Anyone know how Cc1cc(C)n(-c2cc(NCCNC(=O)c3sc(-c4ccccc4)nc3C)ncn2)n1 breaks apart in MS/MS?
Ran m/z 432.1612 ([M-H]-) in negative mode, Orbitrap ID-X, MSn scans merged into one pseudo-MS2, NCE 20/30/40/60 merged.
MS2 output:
big peaks, above 30% of base peak	257.1146 [C12H13N6O-],41.9982 [CNO-],70.9957
mid-size peaks, 5-30%	174.0377 [C10H8NS-],432.1602 [C22H22N7OS-],188.0938 [C9H10N5-]
